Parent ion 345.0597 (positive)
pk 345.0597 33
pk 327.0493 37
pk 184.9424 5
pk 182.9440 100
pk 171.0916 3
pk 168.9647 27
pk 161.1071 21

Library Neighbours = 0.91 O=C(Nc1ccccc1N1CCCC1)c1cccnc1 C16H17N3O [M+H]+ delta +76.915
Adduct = [M+H]+
Neutral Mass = 344.0524
Formula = C17H17BrN2O
Neutral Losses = H2O (water) to 327.0493
Groups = amide, aniline nitrogen, benzene ring, pyrrolidine, aryl bromide
Name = 2-bromo-N-(2-pyrrolidin-1-ylphenyl)benzamide
Smiles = O=C(Nc1ccccc1N1CCCC1)c1ccccc1Br
Instrument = Orbitrap ID-X
Collision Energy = 30% (normalized)
